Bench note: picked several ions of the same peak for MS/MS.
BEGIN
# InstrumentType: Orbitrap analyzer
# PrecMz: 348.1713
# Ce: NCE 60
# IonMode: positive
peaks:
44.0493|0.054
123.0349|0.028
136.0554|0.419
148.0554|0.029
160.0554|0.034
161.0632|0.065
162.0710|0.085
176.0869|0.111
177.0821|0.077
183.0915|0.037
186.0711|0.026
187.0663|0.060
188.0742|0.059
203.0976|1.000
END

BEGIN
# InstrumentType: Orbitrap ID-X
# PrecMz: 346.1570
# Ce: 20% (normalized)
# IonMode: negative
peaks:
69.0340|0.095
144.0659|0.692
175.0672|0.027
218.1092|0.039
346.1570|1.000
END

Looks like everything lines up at 347.1640 from 348.1713 as [M+H]+, 347.1643 from 346.1570 as [M-H]- neutral.
{"formula": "C18H22FN3O3", "fragments": "from the [M-H]- precursor, 218.1092 C12H13FN3-; 144.0659 C6H10NO3-; 69.0340 C4H5O-", "smiles": "Cc1c(C(C)NC(=O)C2(O)CCOCC2)cnn1-c1ccc(F)cc1"}
